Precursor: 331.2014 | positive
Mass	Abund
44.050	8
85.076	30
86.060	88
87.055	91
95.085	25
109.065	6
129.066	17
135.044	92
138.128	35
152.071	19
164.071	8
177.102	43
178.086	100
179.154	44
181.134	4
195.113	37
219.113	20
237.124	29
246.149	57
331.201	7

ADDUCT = [M+H]+
CANDIDATE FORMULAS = C19H26N2O3 (-0.7 ppm), C10H28FN6O3P (-1.0 ppm), C11H28ClFN6O2 (-1.5 ppm), C14H27ClN6O (+1.9 ppm), C13H27N6O2P (+2.5 ppm); 15 CHNOPSFCl formulas within 5 ppm
FORMULA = C19H26N2O3
FRAGMENTS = 246.149 C15H20NO2+, 179.154 C11H19N2+, 178.086 C10H12NO2+, 135.044 C8H7O2+, 86.060 C4H8NO+
SMILES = o1cc2c(c1C(=O)N1CCN(C(C)=O)C3(CCCCC3)C1)CCC2
INSTRUMENT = Orbitrap ID-X
COLLISION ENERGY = NCE 30
